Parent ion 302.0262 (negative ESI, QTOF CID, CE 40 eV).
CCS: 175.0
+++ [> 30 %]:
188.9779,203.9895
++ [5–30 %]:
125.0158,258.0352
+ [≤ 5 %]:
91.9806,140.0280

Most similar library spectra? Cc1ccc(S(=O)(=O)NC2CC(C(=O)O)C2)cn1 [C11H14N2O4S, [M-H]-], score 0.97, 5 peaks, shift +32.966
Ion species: [M-H]-
Neutral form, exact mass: 303.0332
What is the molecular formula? C12H14ClNO4S
Fragment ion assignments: 258.0352 C11H13ClNO2S-, 203.9895 C7H7ClNO2S-, 188.9779 C7H6ClO2S-, 125.0158 C7H6Cl-, 91.9806 CH2NO2S-
Predicted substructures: carboxylic acid; sulfonamide; benzene ring; pyrrolidine; aryl chloride
Structure, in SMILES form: Cc1c(Cl)cccc1S(=O)(=O)N1CCC(C(=O)O)C1
